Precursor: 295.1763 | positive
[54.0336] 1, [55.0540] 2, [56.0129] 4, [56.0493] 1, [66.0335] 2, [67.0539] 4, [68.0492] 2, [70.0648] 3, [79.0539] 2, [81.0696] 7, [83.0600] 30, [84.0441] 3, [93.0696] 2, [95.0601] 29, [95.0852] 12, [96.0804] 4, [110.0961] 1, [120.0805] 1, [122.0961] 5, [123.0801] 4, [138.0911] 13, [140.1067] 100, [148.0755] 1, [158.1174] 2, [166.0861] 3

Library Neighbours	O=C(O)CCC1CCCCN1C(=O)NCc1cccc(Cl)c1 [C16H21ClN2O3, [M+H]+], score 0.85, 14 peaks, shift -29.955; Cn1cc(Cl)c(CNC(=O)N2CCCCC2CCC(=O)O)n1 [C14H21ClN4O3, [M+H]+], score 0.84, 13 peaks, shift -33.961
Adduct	[M+H]+
Formula	C14H22N4O3
Groups	carboxylic acid; urea; piperidine; pyrazole
Smiles	Cc1[nH]ncc1CNC(=O)N1CCCCC1CCC(=O)O
Instrument	Orbitrap ID-X
Collision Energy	NCE 60
